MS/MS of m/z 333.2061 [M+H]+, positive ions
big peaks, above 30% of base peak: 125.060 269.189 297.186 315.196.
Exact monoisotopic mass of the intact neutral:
332.1988
Candidate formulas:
C20H28O4 (+0.2 ppm), C18H30F2OS (+0.8 ppm), C15H29ClN4O2 (+2.8 ppm), C13H25FN6O3 (+4.8 ppm); 13 CHNOPSFCl formulas within 5 ppm
Formula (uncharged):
C20H28O4
Note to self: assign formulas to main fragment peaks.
315.196 C20H27O3+; 297.186 C20H25O2+; 269.189 C19H25O+; 125.060 C7H9O2+
Neutral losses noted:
H2O (water) to 315.196, H4O2 (two waters) to 297.186
Structure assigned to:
5-[2-(FURAN-3-YL)ETHYL]-8-HYDROXY-5,6,8A-TRIMETHYL-3,4,4A,6,7,8-HEXAHYDRONAPHTHALENE-1-CARBOXYLIC ACID
Report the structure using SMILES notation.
CC1CC(O)C2(C)C(C(=O)O)=CCCC2C1(C)CCc1ccoc1
In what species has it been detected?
Duranta erecta, Dodonaea viscosa
MS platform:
Orbitrap ID-X
Which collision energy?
NCE 20
